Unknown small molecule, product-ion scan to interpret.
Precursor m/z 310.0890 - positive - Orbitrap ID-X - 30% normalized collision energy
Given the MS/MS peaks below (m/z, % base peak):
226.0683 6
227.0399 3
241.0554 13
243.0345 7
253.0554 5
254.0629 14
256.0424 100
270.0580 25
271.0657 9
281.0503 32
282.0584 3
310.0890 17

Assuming [M+H]+, what neutral mass results? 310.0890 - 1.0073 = 309.0817 Da.
Entry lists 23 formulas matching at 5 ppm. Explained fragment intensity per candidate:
C10H11N7O5 -1.4 ppm, 100%
C10H16F5NO2S -1.5 ppm, 100%
C18H15NO2S -2.0 ppm, 100%
C12H14F3NO5 -2.2 ppm, 100%
Candidates C18H15NO2S and C10H11N7O5 share identical fragment coverage; final call C18H15NO2S (-2.0 ppm, RDBE 12).
Major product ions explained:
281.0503 C16H11NO2S+, loss of C2H5
271.0657 C15H13NO2S+, loss of C3H3
270.0580 C15H12NO2S+, loss of C3H4
256.0424 C14H10NO2S+, loss of C4H6
254.0629 C15H12NOS+, loss of C3H4O
253.0554 C15H11NOS+, loss of C3H5O
243.0345 C13H9NO2S+, loss of C5H7
241.0554 C14H11NOS+, loss of C4H5O
226.0683 C14H12NS+, loss of C4H4O2
Portions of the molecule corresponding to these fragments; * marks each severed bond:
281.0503 *Oc1cc(-c2nc3ccccc3s2)ccc1OCC#C
271.0657 *Oc1ccc(-c2nc3ccccc3s2)cc1OCC
270.0580 *Oc1ccc(-c2nc3ccccc3s2)cc1OCC
254.0629 *c1ccc(-c2nc3ccccc3s2)cc1OCC
Spectrum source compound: c1cc(-c2nc3ccccc3s2)cc(OCC)c1OCC#C, C18H15NO2S.
